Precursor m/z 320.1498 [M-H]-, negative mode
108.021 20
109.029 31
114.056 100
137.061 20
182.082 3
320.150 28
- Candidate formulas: C12H24ClN5O3 (+1.0 ppm), C17H23NO5 (-1.7 ppm), C10H21ClFN9 (-6.8 ppm), C15H20FN5O2 (-9.4 ppm); 27 CHNOPSFCl formulas within 10 ppm
- Anyone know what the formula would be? C17H23NO5
- Which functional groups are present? carboxylic acid; amide; benzene ring; pyrrolidine
- Structure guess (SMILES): O(CCCC(=O)N1CCCC1C(=O)O)c1ccccc1OCC
- Instrument: Bruker timsTOF Pro 2
- Energy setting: stepped 20/40/60 eV
- CCS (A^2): 262.4
